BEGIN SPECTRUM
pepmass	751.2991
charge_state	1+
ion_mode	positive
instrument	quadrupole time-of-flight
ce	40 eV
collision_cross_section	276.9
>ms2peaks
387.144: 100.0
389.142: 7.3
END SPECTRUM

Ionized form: [2M+Na]+. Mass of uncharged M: 364.1554. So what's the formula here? C19H25ClN2O3.
